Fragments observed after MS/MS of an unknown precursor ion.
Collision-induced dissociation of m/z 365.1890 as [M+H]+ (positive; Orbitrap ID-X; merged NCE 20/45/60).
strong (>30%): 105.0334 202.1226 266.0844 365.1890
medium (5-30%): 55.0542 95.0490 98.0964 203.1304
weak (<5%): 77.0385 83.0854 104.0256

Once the [M+H]+ adduct is accounted for, M = 365.1890 - 1.0073 = 364.1817 Da.
Elemental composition C19H28N2O3S (-0.9 ppm, RDBE 7), picked from 28 formulas within 5 ppm.
Top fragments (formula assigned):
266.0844 C13H16NO3S+, loss of C6H13N
203.1304 C13H17NO+, loss of C6H12NO2S
202.1226 C13H16NO+, loss of C6H13NO2S
105.0334 C7H5O+, loss of C12H24N2O2S; benzoyl
55.0542 C4H7+, loss of C15H22N2O3S
The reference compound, c1cc(C(=O)N2CCCCC2C)ccc1S(=O)(=O)N1CCCCC1C, has the formula C19H28N2O3S.
